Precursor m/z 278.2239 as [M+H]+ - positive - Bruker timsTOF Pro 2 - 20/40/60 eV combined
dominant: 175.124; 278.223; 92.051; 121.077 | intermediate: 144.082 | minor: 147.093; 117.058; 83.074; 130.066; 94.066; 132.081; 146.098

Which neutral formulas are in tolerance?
C13H28FN3O2 (+0.2 ppm), C15H32ClNO (-2.2 ppm), C16H27N3O (+4.4 ppm); 6 CHNOPSFCl formulas within 10 ppm
Molecular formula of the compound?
C16H27N3O
PRECURSOR_FORMULA:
C16H28N3O+
Proposed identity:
2-methyl-1-({1-[(pyridin-2-yl)methyl]piperidin-4-yl}amino)butan-2-ol
SMILES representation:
CCC(C)(O)CNC1CCN(Cc2ccccn2)CC1
